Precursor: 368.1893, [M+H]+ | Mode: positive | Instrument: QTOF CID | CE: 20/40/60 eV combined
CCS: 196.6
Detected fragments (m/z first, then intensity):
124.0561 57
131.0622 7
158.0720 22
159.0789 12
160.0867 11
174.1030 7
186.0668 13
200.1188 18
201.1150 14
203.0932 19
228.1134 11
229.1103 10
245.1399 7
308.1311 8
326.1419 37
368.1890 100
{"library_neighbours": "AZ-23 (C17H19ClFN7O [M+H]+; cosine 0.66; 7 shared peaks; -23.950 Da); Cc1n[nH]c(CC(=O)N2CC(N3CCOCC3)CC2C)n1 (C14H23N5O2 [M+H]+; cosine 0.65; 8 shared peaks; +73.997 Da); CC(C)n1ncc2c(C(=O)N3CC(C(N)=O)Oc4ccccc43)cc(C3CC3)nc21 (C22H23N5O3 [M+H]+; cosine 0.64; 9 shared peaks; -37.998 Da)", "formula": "C20H22FN5O", "neutral_losses": "C3H6 (propene) to 326.1419", "name": "6-cyclopropyl-N-[(1R)-1-(3-fluoropyridin-2-yl)ethyl]-1-(propan-2-yl)-1H-pyrazolo[3,4-b]pyridine-4-carboxamide", "smiles": "CC(NC(=O)c1cc(C2CC2)nc2c1cnn2C(C)C)c1ncccc1F"}
